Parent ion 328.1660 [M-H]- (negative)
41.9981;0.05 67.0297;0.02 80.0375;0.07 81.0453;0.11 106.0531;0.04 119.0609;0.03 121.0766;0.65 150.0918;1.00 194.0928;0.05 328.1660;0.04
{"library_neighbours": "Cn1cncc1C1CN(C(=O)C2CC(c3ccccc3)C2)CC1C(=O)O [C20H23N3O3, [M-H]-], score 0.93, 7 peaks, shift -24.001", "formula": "C18H23N3O3", "diagnostic_ions": "41.9981 = cyanate", "groups": "carboxylic acid; amide; pyrrolidine; imidazole", "smiles": "Cn1cncc1C1CN(C(=O)C2CC3C=CC2CC3)CC1C(=O)O", "instrument": "Orbitrap ID-X", "collision_energy": "NCE 45"}
